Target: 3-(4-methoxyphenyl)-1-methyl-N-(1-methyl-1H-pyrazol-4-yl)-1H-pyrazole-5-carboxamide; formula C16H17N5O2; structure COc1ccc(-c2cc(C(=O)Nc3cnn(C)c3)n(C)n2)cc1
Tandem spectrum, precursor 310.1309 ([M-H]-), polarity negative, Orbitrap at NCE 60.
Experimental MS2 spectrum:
41.998 <2> [CNO-] / 52.019 <6> [C3H2N-] / 54.034 <100> /
67.030 <2> [C3H3N2-] / 95.024 <4> / 102.034 <3> /
107.012 <7> [C4HN3O-] / 118.029 <14>
